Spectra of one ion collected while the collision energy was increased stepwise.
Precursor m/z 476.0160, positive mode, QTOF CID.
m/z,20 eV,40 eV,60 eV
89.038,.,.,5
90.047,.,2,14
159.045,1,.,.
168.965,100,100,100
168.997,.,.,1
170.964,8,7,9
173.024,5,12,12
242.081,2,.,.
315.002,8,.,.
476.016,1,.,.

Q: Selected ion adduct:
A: [M+H]+
Q: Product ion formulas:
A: 173.024 C10H5O3+; 168.965 C7H6Br+; 90.047 C7H6+
Q: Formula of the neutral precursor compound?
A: C21H18BrNO5S
Q: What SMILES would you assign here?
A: O=C(c1cc2ccccc2oc1=O)N(Cc1cccc(Br)c1)C1CCS(=O)(=O)C1
